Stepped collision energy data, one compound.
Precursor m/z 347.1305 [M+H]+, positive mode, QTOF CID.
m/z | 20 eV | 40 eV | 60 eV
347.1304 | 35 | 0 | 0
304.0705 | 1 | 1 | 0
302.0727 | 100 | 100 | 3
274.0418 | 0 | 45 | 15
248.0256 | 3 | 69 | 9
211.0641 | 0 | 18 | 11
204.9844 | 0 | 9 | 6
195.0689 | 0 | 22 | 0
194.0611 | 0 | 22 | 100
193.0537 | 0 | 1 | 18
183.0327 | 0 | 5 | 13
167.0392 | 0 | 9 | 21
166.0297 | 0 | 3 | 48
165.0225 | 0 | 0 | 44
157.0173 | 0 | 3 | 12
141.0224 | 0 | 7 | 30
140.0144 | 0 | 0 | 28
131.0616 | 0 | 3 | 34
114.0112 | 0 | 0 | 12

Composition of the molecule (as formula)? C14H23ClN4O2S
Annotated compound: 3-chloro-5-{[3-(dimethylamino)piperidin-1-yl]sulfonyl}-N-ethylpyridin-2-amine
2D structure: CCNc1ncc(S(=O)(=O)N2CCCC(N(C)C)C2)cc1Cl
